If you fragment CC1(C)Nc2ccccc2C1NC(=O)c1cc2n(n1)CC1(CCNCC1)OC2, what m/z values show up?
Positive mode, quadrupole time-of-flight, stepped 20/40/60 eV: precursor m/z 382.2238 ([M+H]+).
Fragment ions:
mz, RA
130.0663, 8
131.0739, 30
146.0973, 100
382.2247, 2
